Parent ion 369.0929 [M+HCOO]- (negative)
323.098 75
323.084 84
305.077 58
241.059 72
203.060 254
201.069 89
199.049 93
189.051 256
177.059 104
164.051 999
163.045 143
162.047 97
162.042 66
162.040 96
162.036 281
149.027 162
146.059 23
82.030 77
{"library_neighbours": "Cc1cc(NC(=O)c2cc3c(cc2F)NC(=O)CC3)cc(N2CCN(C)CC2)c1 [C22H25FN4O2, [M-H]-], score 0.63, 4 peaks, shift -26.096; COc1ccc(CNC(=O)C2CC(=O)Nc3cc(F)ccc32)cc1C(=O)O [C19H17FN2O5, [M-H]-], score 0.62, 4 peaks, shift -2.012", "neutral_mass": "324.0944", "candidate_formulas": "C15H17FN2O3S (+0.9 ppm), C13H14F2N6S (-6.7 ppm), C17H15F3O3 (-8.1 ppm); 73 CHNOPSFCl formulas within 10 ppm", "formula": "C15H17FN2O3S", "precursor_ion": "C16H18FN2O5S-", "fragments": "323.084 C15H16FN2O3S-; 305.077 C15H14FN2O2S-; 164.051 C9H7FNO-; 162.036 C9H5FNO-; 82.030 C4H4NO-", "smiles": "O=C1CCc2cc(C(=O)NCC3(O)CCSC3)c(F)cc2N1", "name": "7-fluoro-N-[(3-hydroxythiolan-3-yl)methyl]-2-oxo-1,2,3,4-tetrahydroquinoline-6-carboxamide", "instrument": "Bruker timsTOF Pro 2", "collision_energy": "60 eV", "ccs": "184.8"}
